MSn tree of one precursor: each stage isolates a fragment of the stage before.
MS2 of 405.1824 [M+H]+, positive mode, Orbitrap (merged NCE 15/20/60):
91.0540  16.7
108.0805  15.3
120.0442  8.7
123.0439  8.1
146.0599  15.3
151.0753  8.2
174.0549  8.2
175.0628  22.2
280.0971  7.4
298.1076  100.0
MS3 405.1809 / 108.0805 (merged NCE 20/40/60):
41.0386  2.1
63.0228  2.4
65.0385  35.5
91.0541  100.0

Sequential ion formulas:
C24H25N2O4+, minus C17H15NO4 gives C7H10N+
formula	C24H24N2O4
smiles	COc1ccc(OC(C)C(=O)Nc2ccccc2C(=O)NCc2ccccc2)cc1
